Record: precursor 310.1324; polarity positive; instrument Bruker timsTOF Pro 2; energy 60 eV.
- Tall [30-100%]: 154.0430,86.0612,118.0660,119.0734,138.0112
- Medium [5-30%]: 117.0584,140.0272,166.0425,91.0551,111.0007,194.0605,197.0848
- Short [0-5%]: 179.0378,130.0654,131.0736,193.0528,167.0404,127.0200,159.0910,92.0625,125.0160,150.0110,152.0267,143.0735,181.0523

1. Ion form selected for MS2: [M+H]+
2. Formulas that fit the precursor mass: C10H17F2N5O4 (+0.9 ppm), C12H23NO6S (+1.7 ppm), C15H20ClN3O2 (+2.3 ppm), C10H17F6N3O (-8.0 ppm); 33 CHNOPSFCl formulas within 10 ppm
3. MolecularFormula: C15H20ClN3O2
4. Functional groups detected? amide; secondary amine; aniline nitrogen; benzene ring; piperazine; morpholine; aryl chloride
5. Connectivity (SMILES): O=C(C1CNCCO1)N1CCN(c2ccccc2Cl)CC1
